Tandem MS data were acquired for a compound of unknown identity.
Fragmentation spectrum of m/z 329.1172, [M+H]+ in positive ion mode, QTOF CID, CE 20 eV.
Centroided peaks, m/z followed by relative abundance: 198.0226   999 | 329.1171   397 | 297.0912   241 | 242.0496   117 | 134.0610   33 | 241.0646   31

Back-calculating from [M+H]+, 329.1172 - 1.0073 yields a neutral mass of 328.1099 Da.
We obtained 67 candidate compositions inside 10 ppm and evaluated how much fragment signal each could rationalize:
C12H14F2N6O3 +1.2 ppm, 100%
C14H20N2O5S +1.9 ppm, 100%
C17H17ClN4O +2.5 ppm, 100%
C16H17N4O2P +3.1 ppm, 100%
Fragment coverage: C14H20N2O5S equals C12H14F2N6O3. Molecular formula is C14H20N2O5S (+1.9 ppm, RDBE 6).
Fragment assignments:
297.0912 C13H17N2O4S+, loss of methanol (CH4O)
242.0496 C10H12NO4S+, loss of morpholine (C4H9NO)
241.0646 C10H13N2O3S+, loss of C4H8O2
198.0226 C8H8NO3S+, loss of C6H13NO2
134.0610 C8H8NO+, loss of C6H13NO4S
Proposed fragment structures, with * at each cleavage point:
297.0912 *CC1CN(C(=O)c2ccc(S(=O)(=O)NC)cc2)CCO1
198.0226 *C(=O)c1ccc(S(=O)(=O)NC)cc1
The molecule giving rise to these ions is CNS(=O)(=O)c1ccc(C(=O)N2CCOC(COC)C2)cc1 (C14H20N2O5S).
